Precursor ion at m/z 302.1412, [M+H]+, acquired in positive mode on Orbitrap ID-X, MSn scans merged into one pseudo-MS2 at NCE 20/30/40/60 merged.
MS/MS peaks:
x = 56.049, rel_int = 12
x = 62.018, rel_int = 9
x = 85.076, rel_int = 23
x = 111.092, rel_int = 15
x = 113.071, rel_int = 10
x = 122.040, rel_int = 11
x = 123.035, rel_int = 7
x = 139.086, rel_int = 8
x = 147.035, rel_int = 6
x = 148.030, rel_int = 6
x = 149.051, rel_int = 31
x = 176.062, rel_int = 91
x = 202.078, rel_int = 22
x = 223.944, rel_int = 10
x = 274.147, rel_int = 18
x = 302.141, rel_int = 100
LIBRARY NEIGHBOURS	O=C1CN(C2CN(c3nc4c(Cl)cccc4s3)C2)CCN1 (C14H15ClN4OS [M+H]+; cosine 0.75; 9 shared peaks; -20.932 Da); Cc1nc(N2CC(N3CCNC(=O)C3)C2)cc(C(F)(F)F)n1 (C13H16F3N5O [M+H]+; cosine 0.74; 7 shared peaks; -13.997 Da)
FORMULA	C15H16FN5O
SMILES	O=C1CN(C2CN(c3ncnc4ccc(F)cc34)C2)CCN1
